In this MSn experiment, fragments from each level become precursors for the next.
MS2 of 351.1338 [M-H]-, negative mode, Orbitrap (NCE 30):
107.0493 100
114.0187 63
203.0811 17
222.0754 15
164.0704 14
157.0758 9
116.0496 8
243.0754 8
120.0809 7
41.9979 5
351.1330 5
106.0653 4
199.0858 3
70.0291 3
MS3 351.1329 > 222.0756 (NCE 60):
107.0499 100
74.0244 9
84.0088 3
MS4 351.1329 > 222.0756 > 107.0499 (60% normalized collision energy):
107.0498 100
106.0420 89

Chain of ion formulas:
C20H19N2O4- -(C9H7N)-> C11H12NO4- -(C4H5NO3)-> C7H7O-
Predicted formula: C20H20N2O4. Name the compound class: Amino acids, peptides, and analogues. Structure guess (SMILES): Cc1ccccc1OCC(=O)NC(Cc1c[nH]c2ccccc12)C(=O)O.
